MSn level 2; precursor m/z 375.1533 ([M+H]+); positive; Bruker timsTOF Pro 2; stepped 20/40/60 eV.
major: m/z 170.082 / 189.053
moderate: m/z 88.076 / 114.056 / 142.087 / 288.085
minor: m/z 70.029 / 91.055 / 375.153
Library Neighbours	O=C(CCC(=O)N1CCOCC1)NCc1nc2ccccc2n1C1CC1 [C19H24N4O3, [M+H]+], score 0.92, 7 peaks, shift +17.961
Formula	C17H21F3N2O4
Precursor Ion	C17H22F3N2O4+
Fragments	288.085 C13H13F3NO3+; 189.053 C9H8F3O+; 142.087 C7H12NO2+; 114.056 C5H8NO2+; 88.076 C4H10NO+
Diagnostic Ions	91.055 = benzyl/tropylium
Smiles	C(=O)(CCC(=O)N1CCOCC1)NCc1cccc(OCC(F)(F)F)c1
